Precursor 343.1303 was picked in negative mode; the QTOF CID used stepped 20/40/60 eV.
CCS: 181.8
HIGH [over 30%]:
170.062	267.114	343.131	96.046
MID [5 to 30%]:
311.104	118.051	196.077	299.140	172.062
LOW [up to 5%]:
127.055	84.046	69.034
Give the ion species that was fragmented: [M-H]-. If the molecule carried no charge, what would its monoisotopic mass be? 344.1372. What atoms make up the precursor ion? C18H19N2O5-. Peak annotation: 267.114 C16H15N2O2-, 170.062 C11H8NO-, 96.046 C5H6NO-. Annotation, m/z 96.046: C5H6NO-. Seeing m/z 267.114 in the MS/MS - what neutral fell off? C2H4O3. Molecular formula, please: C18H20N2O5. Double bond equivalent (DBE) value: 10. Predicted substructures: carboxylic acid, amide, methoxy, benzene ring. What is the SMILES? COCC(NC(=O)CCNC(=O)c1ccc2ccccc2c1)C(=O)O.
